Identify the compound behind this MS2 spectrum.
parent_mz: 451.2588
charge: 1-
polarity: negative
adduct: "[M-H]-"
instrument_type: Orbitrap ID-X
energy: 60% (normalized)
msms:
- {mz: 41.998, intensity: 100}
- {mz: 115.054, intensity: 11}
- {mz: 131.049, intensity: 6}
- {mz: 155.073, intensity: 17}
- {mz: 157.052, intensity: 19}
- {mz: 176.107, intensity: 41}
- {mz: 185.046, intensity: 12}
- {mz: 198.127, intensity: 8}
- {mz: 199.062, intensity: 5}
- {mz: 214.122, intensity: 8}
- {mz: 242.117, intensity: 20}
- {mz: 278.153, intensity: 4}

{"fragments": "242.117 C15H16NO2-, 214.122 C14H16NO-, 199.062 C12H9NO2-, 198.127 C14H16N-, 176.107 C11H14NO-, 131.049 C9H7O-, 115.054 C9H7-, 41.998 CNO-", "diagnostic_ions": "41.998 = cyanate", "formula": "C27H36N2O4", "rdbe": "11", "groups": "ester, amide, methoxy, benzene ring", "smiles": "C(Cc1ccccc1)(NC(=O)c1ccc(C(C)(C)C)cc1)C(=O)NC(CC(C)C)C(=O)OC"}
